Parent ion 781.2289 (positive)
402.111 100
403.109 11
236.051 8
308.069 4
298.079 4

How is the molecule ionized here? [2M+Na]+. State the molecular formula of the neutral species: C17H21N3O5S. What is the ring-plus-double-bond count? 9. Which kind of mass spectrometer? Bruker timsTOF Pro 2. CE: 60 eV. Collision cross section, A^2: 278.2.
